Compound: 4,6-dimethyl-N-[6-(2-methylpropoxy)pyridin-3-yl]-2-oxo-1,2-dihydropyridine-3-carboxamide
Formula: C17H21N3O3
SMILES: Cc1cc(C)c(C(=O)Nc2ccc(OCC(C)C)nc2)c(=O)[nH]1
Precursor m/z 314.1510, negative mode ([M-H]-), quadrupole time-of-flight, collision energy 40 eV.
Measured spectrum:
intense (over 30%):
108.0325 [C5H4N2O-]
moderate (5 to 30%):
122.0615 [C7H8NO-] 148.0403 [C8H6NO2-] 212.0590 [C12H8N2O2-] 239.0461 [C13H7N2O3-] 240.0530 257.0803 [C13H11N3O3-]
faint (up to 5%):
314.1504 [C17H20N3O3-]
CCS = 185.3
